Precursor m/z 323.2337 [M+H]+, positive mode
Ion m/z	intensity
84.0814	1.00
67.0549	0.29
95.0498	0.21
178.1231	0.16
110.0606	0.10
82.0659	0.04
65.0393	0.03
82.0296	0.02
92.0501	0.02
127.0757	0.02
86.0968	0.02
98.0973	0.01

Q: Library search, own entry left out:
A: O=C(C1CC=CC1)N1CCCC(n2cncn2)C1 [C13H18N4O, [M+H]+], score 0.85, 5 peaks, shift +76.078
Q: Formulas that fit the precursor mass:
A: C18H30N2O3 (+2.4 ppm), C17H35ClO3 (-3.3 ppm), C18H30F4 (-6.0 ppm); 14 CHNOPSFCl formulas within 10 ppm
Q: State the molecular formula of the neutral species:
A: C18H30N2O3
Q: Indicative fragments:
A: 84.0814 = tetrahydropyridinium (piperidine type)
Q: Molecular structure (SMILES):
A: COC(=O)C1CCCC1C(=O)N1CCCC(N2CCCCC2)C1
Q: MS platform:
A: Bruker timsTOF Pro 2
Q: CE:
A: 60 eV
Q: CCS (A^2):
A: 174.1
